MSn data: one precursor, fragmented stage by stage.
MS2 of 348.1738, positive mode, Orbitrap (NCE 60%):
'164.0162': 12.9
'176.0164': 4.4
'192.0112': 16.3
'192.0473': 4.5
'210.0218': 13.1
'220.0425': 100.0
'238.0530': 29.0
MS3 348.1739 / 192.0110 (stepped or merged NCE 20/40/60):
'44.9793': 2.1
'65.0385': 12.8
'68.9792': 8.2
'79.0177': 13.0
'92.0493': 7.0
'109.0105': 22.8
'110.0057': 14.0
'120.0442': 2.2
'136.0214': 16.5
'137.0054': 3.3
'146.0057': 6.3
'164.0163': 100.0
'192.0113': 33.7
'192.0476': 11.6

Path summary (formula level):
C18H26N3O2S+, minus C9H20N2 gives C9H6NO2S+
1. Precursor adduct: [M+H]+
2. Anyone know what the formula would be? C18H25N3O2S
3. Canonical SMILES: CCn1ccc2sc(C)c(C(=O)N3CCN(C(C)C)CC3)c2c1=O
4. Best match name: 5-ETHYL-2-METHYL-3-[4-(PROPAN-2-YL)PIPERAZINE-1-CARBONYL]-4H,5H-THIENO[3,2-C]PYRIDIN-4-ONE
